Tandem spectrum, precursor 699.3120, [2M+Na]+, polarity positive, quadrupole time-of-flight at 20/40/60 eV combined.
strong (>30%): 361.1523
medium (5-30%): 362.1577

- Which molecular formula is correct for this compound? C20H22N2O3
